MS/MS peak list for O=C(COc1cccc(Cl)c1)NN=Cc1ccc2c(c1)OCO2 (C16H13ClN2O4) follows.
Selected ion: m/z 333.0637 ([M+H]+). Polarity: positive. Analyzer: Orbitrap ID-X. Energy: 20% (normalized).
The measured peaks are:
333.0634 100
205.0607 38
177.0658 27
163.0500 27
148.0391 25
315.0529 16
165.0657 8
206.0684 8
150.0547 6
141.0101 5
162.0549 4
135.0440 4
175.0391 4
261.0312 3
186.0316 3
184.0161 2
